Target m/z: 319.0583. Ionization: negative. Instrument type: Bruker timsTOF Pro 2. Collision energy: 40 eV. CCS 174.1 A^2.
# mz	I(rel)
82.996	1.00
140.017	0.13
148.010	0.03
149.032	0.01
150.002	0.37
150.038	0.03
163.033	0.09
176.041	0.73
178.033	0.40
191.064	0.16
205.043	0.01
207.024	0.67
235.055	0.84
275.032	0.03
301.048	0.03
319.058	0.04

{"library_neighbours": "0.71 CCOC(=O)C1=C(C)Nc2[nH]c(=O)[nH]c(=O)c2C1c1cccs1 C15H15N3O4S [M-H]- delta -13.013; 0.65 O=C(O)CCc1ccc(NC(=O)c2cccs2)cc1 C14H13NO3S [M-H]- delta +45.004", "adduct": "[M-H]-", "candidate_formulas": "C15H16N2O2S2 (+0.8 ppm), C12H18Cl2N4S (+8.3 ppm), C8H16F3N4O2PS (-8.7 ppm); 90 CHNOPSFCl formulas within 10 ppm", "formula": "C15H16N2O2S2", "fragments": "235.055 C11H11N2O2S-; 207.024 C9H7N2O2S-; 178.033 C9H8NOS-; 176.041 C9H8N2S-; 82.996 C4H3S-", "smiles": "CNC(=O)c1c(NC(=O)c2cccs2)sc2c1CCCC2"}
